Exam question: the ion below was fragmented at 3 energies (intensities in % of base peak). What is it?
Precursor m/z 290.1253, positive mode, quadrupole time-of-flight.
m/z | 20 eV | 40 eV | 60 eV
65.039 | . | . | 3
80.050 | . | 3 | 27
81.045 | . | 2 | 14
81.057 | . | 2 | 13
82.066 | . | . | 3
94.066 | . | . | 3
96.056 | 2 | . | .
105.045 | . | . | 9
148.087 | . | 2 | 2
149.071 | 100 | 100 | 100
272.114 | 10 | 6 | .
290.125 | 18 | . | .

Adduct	[M+H]+
Fragments	272.114 C13H14N5O2+, 149.071 C8H9N2O+, 81.045 C4H5N2+
Formula	C13H15N5O3
Smiles	Cn1nc(C(=O)Nc2ccn(CC(=O)O)n2)cc1C1CC1
Name	2-[3-(5-cyclopropyl-1-methyl-1H-pyrazole-3-amido)-1H-pyrazol-1-yl]acetic acid
